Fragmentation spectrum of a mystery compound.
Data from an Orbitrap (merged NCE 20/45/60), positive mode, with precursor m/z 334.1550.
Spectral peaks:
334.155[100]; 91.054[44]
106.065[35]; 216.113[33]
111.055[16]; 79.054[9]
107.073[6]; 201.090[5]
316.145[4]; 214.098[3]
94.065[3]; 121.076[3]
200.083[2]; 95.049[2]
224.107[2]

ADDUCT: [M+H]+
FORMULA: C20H19N3O2
SMILES: CN(C(=O)Cc1ccccc1)c1ccc(Oc2ccc(C)nn2)cc1
